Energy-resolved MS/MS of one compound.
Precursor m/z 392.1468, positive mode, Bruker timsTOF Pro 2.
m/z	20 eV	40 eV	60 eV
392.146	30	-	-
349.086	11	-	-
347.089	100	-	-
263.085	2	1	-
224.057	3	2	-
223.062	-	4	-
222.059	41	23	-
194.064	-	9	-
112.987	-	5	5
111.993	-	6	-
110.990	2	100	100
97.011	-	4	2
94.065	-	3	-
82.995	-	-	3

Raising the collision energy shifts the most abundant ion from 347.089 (C17H19N2O2S2+) to 110.990 (C5H3OS+).
adduct	[M+H]+
fragments	347.089 C17H19N2O2S2+; 222.059 C11H12NO2S+; 110.990 C5H3OS+
formula	C19H25N3O2S2
smiles	C(NC(=O)C1CCCN(C(=O)c2cccs2)C1)C(c1cccs1)N(C)C
name	N-[2-(dimethylamino)-2-(thiophen-2-yl)ethyl]-1-(thiophene-2-carbonyl)piperidine-3-carboxamide
